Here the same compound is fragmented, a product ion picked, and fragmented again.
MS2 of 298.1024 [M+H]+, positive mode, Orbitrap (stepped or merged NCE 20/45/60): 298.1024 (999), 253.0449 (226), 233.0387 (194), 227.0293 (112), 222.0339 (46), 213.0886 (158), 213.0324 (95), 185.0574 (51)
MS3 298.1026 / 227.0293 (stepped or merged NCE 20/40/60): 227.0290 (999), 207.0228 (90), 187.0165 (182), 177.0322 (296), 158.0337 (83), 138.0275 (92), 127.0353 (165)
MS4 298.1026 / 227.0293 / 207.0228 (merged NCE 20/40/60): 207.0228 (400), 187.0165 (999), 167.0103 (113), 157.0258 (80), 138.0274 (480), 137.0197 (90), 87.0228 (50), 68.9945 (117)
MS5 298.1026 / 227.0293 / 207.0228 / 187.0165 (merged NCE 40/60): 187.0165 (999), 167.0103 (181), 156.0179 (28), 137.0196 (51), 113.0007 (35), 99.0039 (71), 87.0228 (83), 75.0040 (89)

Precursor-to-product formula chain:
C13H14F6N+, minus C4H9N gives C9H5F6+, minus FH gives C9H4F5+, minus FH gives C9H3F4+
FORMULA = C13H13F6N
SMILES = FC(F)(F)c1cc(C2CCCCN2)cc(C(F)(F)F)c1
